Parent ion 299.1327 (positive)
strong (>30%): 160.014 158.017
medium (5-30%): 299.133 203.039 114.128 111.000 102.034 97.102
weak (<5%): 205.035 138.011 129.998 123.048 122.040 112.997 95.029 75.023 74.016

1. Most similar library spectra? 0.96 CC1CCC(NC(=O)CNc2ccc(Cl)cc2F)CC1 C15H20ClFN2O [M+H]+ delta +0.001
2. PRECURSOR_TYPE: [M+H]+
3. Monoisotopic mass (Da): 298.1248
4. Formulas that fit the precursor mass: C10H17F3N4O3 (+0.5 ppm), C15H20ClFN2O (+2.0 ppm), C13H25ClFO2P (-3.5 ppm), C18H19ClN2 (+5.9 ppm), C12H26O4S2 (-6.1 ppm); 31 CHNOPSFCl formulas within 10 ppm
5. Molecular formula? C15H20ClFN2O
6. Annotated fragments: 203.039 C8H9ClFN2O+; 158.017 C7H6ClFN+; 114.128 C7H16N+; 111.000 C6H4Cl+; 97.102 C7H13+
7. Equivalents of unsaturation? 6
8. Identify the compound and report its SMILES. CC1CCCCC1NC(=O)CNc1ccc(Cl)cc1F
9. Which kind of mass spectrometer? Bruker timsTOF Pro 2
10. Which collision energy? 20/40/60 eV combined
11. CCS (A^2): 173.5
